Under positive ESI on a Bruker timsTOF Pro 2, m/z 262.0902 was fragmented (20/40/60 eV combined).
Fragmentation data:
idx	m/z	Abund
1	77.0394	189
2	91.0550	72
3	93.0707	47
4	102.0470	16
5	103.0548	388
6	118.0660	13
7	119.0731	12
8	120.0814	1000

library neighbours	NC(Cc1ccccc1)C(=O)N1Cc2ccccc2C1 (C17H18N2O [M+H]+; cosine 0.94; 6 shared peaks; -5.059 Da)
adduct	[M+H]+
formula	C14H15NO2S
fragments	120.0814 C8H10N+, 103.0548 C8H7+, 93.0707 C7H9+, 91.0550 C7H7+, 77.0394 C6H5+
diagnostic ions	91.0550 = benzyl/tropylium; 77.0394 = phenyl
groups	sulfone, primary amine, benzene ring
smiles	NCC(c1ccccc1)S(=O)(=O)c1ccccc1
